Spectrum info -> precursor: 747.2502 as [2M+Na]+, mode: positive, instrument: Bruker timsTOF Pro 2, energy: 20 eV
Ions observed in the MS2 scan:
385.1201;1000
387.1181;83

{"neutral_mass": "362.1300", "formula": "C18H22N2O4S"}
